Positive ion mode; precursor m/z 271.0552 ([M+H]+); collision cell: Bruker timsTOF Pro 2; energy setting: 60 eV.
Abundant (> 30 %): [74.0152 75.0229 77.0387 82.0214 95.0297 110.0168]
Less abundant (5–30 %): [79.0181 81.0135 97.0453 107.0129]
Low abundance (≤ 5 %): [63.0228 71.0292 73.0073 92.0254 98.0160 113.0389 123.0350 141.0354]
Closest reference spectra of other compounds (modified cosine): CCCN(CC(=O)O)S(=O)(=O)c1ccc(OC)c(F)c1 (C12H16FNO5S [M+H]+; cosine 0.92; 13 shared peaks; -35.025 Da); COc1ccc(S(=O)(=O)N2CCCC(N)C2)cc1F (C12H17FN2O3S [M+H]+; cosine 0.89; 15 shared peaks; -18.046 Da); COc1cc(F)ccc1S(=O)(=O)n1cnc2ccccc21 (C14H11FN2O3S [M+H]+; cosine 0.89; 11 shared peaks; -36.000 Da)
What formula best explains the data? C11H11FN2O3S
Identify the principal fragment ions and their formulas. 110.0168 C6H3FO+; 95.0297 C6H4F+; 82.0214 C5H3F+; 77.0387 C6H5+; 75.0229 C6H3+
Structure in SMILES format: COc1cc(S(=O)(=O)n2ccc(C)n2)ccc1F
